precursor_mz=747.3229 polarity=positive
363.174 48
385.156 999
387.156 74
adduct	[2M+Na]+
formula	C19H26N2O3S
instrument	Bruker timsTOF Pro 2
collision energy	20 eV
ccs	258.6
